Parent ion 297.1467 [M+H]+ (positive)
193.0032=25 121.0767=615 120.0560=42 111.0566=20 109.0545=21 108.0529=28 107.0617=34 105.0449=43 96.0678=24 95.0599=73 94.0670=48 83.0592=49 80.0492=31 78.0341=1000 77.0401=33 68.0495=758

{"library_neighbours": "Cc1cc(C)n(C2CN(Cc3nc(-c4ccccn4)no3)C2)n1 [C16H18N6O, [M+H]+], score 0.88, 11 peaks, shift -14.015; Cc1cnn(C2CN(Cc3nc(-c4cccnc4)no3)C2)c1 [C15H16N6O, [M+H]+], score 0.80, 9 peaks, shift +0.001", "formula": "C15H16N6O", "fragments": "121.0767 C7H9N2+; 78.0341 C5H4N+; 68.0495 C4H6N+", "smiles": "Cc1cnn(C2CN(Cc3nc(-c4ccccn4)no3)C2)c1", "instrument": "Bruker timsTOF Pro 2", "collision_energy": "60 eV", "ccs": "163.5"}
